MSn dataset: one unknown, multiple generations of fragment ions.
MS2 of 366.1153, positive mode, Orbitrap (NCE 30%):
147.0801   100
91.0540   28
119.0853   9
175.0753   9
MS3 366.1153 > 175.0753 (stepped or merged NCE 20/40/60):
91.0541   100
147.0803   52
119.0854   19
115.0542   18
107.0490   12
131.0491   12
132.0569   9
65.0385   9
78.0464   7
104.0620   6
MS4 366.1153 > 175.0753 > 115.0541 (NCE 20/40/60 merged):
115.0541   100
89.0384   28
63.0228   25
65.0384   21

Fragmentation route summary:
C21H20NO3S+ -(C10H9NOS)-> C11H11O2+ -(C2H4O2)-> C9H7+
ADDUCT: [M+H-H2O]+
FORMULA: C21H21NO4S
SMILES: COc1ccccc1C1(C(=O)NCC(O)(c2ccoc2)c2cccs2)CC1
